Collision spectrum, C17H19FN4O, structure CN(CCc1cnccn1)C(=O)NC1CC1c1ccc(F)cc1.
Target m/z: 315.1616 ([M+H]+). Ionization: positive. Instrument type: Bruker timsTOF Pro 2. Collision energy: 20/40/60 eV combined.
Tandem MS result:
95.061 / 28, 107.061 / 20, 135.060 / 3, 138.103 / 52, 152.089 / 3, 164.083 / 100
